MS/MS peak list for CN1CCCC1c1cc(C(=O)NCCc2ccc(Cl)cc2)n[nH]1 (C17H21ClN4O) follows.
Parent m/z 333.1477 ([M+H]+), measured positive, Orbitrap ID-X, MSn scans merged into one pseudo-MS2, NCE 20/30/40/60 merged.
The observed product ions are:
# INTENSE [>30%]
196.1079 147.0552 [C8H7N2O+] 91.0541 [C7H7+] 84.0806 [C5H10N+] 65.0385 [C5H5+]
# MODERATE [5-30%]
333.1477 [C17H22ClN4O+] 178.0974 [C9H12N3O+] 165.0658 121.0759 [C7H9N2+] 95.0239 [C4H3N2O+] 92.0494 [C6H6N+] 53.0022 [C3HO+]
# FAINT [<5%]
118.0525 [C7H6N2+] 110.0600 67.0542 [C5H7+] 63.0229 55.0542 [C4H7+] 44.0495 [C2H6N+] 41.0386 [C3H5+]
